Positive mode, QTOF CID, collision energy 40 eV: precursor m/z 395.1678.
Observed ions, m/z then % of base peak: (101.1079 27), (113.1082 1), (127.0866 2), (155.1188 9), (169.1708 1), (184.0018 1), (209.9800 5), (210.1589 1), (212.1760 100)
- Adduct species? [M+H]+
- Exact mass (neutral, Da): 394.1610
- Ion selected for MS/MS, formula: C17H27N6OS2+
- Note: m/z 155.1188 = C8H15N2O+
- What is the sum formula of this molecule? C17H26N6OS2
- RDBE: 8
- Annotation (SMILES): CC(C)C(CNC(=O)Nc1nnc(-c2ccsc2)s1)N1CCN(C)CC1
